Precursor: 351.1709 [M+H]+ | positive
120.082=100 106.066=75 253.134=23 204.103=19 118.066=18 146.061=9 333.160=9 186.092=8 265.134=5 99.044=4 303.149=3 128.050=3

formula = C21H22N2O3
precursor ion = C21H23N2O3+
fragments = 253.134 C16H17N2O+; 204.103 C12H14NO2+; 120.082 C8H10N+; 118.066 C8H8N+; 106.066 C7H8N+
smiles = O=C(Nc1ccc(CC(=O)N2CCc3ccccc32)cc1)C1CCOC1
name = N-{4-[2-(2,3-dihydro-1H-indol-1-yl)-2-oxoethyl]phenyl}oxolane-3-carboxamide
instrument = Bruker timsTOF Pro 2
collision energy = 40 eV
ccs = 194.9
